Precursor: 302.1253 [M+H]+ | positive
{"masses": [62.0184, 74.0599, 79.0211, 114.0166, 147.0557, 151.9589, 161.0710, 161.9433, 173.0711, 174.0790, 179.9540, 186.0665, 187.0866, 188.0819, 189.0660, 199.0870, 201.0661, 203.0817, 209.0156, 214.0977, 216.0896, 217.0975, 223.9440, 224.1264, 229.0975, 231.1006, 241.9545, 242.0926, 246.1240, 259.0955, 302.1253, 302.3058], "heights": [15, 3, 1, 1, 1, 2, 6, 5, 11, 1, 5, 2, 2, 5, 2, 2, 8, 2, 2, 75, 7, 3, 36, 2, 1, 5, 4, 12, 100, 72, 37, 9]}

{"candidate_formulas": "C9H18F3N5OS (-1.3 ppm), C13H23Cl2F2N (+1.5 ppm), C14H15N5O3 (+1.8 ppm), C10H23NO7S (-5.0 ppm); 17 CHNOPSFCl formulas within 5 ppm", "formula": "C14H15N5O3", "smiles": "O(C)CCNC(=O)c1nnn2c1c(=O)[nH]c1cc(C)ccc12", "name": "N-(2-METHOXYETHYL)-7-METHYL-4-OXO-4H,5H-[1,2,3]TRIAZOLO[1,5-A]QUINOXALINE-3-CARBOXAMIDE", "instrument": "Orbitrap ID-X", "collision_energy": "20% (normalized)"}
